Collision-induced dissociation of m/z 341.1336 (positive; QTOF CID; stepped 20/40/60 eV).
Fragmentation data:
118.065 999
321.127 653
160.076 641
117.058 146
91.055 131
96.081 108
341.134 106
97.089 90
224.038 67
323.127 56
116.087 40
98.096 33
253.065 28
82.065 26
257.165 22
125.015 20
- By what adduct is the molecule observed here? [M+H]+
- Neutral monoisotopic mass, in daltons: 340.1257
- Report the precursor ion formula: C16H22FN2O3S+
- Which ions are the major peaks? 321.127 C16H21N2O3S+; 118.065 C8H8N+; 117.058 C8H7N+
- Determine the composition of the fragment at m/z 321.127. C16H21N2O3S+
- What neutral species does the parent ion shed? FH (hydrogen fluoride) to 321.127
- Are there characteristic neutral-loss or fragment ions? 91.055 = benzyl/tropylium
- What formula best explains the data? C16H21FN2O3S
- Double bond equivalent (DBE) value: 7
- Present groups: amide, sulfonamide, benzene ring, piperidine
- Output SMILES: CC(=O)N1CCc2ccc(S(=O)(=O)N3CCCC(C)(F)C3)cc21
